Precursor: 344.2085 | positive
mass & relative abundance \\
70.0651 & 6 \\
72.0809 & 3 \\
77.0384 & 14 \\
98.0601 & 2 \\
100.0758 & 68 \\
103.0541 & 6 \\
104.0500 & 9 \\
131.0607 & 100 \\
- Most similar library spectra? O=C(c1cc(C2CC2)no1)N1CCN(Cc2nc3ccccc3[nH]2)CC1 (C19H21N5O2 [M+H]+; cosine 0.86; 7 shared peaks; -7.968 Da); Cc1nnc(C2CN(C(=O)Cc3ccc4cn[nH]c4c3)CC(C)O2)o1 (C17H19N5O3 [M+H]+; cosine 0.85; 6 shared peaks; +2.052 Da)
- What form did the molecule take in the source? [M+H]+
- What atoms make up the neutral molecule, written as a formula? C18H25N5O2
- Give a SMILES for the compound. O=C(CN1CCOCC1)N1CCN(Cc2cccc3cn[nH]c23)CC1
- So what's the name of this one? 1-{4-[(1H-indazol-7-yl)methyl]piperazin-1-yl}-2-(morpholin-4-yl)ethan-1-one
- Which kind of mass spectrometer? Bruker timsTOF Pro 2
- Which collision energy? 60 eV
- Collision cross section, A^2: 174.5
